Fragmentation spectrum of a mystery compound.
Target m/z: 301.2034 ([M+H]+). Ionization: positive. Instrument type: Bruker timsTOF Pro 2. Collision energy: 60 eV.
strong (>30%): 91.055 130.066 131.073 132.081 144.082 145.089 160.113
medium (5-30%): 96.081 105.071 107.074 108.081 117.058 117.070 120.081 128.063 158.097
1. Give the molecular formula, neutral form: C17H24N4O
2. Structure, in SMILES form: CCc1nnc(CN2CCC(Nc3cccc(C)c3)CC2)o1
